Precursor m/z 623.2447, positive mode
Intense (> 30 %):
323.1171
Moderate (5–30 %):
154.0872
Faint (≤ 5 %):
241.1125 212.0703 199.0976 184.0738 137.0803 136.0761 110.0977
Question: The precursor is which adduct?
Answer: [2M+Na]+
Question: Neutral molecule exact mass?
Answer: 300.1274
Question: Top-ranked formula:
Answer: C17H17FN2O2
Question: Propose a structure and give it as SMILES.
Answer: Cc1ccc(OC)c2c1CCCN2C(=O)c1ccc(F)cn1
Question: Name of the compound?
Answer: 1-(5-fluoropyridine-2-carbonyl)-8-methoxy-5-methyl-1,2,3,4-tetrahydroquinoline
Question: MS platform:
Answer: Bruker timsTOF Pro 2
Question: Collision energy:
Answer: 60 eV
Question: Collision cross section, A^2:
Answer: 248.6
